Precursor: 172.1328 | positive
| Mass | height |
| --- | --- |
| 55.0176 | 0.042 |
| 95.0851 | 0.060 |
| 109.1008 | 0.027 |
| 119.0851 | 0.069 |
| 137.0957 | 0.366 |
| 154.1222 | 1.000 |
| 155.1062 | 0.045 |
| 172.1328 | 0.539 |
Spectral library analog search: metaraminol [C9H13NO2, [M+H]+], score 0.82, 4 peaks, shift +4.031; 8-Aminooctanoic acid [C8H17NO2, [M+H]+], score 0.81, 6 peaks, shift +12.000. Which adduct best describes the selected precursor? [M+H]+. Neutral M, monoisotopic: 171.1259. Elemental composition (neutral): C9H17NO2. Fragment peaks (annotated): 154.1222 C9H16NO+; 137.0957 C9H13O+; 119.0851 C9H11+. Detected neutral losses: H2O (water) to 154.1222. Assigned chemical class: Carboxylic acids and derivatives / Amino acids, peptides, and analogues. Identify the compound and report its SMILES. NCC1(CC(=O)O)CCCCC1. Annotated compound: gabapentin. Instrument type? Orbitrap ID-X. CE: 20% (normalized).
